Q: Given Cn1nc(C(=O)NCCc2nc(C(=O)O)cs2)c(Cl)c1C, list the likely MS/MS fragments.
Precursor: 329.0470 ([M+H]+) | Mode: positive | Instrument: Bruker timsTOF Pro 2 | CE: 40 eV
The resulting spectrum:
dominant [over 30%]: 157.0169,138.0015 | intermediate [5 to 30%]: 156.0119,112.0223,110.0065
CCS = 171.9
